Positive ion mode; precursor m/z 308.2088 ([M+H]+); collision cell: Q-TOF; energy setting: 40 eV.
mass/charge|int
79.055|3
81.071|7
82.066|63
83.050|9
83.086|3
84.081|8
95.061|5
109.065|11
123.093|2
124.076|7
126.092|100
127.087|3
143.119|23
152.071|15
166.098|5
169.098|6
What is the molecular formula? C15H25N5O2. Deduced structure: Cc1[nH]ncc1CCCNC(=O)N1CCC(CC(N)=O)CC1. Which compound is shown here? 4-(carbamoylmethyl)-N-[3-(5-methyl-1H-pyrazol-4-yl)propyl]piperidine-1-carboxamide.
